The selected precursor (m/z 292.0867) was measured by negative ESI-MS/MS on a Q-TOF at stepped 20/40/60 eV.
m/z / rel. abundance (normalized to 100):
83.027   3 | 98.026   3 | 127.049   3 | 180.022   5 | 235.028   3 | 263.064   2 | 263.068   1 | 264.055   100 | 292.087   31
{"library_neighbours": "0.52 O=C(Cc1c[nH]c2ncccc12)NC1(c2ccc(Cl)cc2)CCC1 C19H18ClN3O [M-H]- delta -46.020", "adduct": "[M-H]-", "neutral_mass": "293.0931", "candidate_formulas": "C10H17FN3O4P (-0.3 ppm), C7H16ClN9S (+0.6 ppm), C14H16ClN3O2 (+3.0 ppm), C12H20FNO2S2 (+6.9 ppm); 38 CHNOPSFCl formulas within 10 ppm", "formula": "C14H16ClN3O2", "fragments": "264.055 C12H11ClN3O2-; 180.022 C9H7ClNO-; 83.027 C3H3N2O-", "smiles": "N1C(=O)NCC1C(=O)NC1(c2ccc(Cl)cc2)CCC1"}
